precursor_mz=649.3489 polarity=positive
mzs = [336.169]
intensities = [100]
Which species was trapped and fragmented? [2M+Na]+. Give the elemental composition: C18H23N3O2. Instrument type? Bruker timsTOF Pro 2. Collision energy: 40 eV. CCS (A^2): 260.5.
